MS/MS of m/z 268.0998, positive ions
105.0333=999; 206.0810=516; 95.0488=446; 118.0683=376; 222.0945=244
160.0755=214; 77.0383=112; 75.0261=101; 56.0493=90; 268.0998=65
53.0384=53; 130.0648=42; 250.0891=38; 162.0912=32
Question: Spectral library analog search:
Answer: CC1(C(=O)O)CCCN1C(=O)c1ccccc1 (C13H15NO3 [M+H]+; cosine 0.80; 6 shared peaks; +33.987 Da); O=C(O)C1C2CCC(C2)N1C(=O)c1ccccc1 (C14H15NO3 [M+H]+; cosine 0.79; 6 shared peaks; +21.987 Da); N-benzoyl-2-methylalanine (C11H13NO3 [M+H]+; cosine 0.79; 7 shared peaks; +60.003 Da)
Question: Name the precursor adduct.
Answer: [M+H]+
Question: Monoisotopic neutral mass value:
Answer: 267.0929
Question: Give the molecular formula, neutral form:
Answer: C13H17NO3S
Question: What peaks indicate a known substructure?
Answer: 105.0333 = benzoyl; 77.0383 = phenyl
Question: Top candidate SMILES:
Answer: CCSCCC(NC(=O)c1ccccc1)C(=O)O
Question: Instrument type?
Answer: Orbitrap ID-X
Question: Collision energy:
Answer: merged NCE 15/20/60
